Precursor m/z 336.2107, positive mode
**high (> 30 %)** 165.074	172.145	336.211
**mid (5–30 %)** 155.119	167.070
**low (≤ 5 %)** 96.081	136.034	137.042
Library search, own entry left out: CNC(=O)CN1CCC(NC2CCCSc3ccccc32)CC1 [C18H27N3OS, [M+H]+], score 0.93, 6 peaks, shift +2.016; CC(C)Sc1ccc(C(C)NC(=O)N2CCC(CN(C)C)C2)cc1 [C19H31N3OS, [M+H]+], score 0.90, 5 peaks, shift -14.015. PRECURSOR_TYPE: [M+H]+. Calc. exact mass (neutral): 335.2031. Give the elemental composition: C18H29N3OS. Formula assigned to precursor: C18H30N3OS+. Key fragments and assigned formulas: 172.145 C8H18N3O+; 165.074 C10H13S+; 155.119 C8H15N2O+; 137.042 C8H9S+. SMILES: c1ccc(C(C)NC2CCN(CC(=O)NC)CC2)c(SCC)c1. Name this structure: 2-[4-({1-[2-(ethylsulfanyl)phenyl]ethyl}amino)piperidin-1-yl]-N-methylacetamide. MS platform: Bruker timsTOF Pro 2. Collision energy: 20 eV. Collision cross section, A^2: 179.8.
